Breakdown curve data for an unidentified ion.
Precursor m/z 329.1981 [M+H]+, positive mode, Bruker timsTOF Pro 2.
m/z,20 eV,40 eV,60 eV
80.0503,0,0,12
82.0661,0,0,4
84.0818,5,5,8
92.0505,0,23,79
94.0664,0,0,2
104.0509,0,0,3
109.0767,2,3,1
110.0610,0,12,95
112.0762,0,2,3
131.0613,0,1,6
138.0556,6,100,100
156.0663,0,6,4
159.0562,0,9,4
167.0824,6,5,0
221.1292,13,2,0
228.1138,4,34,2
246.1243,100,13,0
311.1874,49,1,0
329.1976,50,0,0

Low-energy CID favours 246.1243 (C13H16N3O2+), whereas high-energy CID favours 138.0556 (C7H8NO2+).
Top-ranked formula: C18H24N4O2. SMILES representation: CCCc1nc(C(=O)N(Cc2ccccn2)C2CCNCC2)co1.
